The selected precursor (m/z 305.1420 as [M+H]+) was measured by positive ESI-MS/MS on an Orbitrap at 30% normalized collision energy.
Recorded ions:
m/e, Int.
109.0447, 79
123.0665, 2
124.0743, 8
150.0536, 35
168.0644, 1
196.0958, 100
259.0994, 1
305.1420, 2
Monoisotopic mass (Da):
304.1336
MolecularFormula:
C15H17FN4O2
Molecular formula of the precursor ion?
C15H18FN4O2+
Give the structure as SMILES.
CCOC(=O)Nc1ccc(NCc2ccc(F)cc2)nc1N
Which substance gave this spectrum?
Flupirtine
